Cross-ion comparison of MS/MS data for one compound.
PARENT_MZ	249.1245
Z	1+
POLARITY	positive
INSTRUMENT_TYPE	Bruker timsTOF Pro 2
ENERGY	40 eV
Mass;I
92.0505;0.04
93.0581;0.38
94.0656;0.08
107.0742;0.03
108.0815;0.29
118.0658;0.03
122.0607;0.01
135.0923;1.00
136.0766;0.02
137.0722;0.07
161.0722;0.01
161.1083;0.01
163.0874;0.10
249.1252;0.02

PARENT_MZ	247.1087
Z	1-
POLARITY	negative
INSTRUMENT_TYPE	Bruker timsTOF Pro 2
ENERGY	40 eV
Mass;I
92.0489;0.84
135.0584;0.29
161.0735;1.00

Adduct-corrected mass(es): 248.1172 from 249.1245 as [M+H]+, 248.1160 from 247.1087 as [M-H]-.
Q: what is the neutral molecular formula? C13H16N2O3
Fragmentation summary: from the [M+H]+ precursor, 163.0874 C9H11N2O+; 137.0722 C7H9N2O+; 135.0923 C8H11N2+; 94.0656 C6H8N+; 93.0581 C6H7N+
Structure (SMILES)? Cc1cc(C(=O)NC2CC(CC(=O)O)C2)ccn1
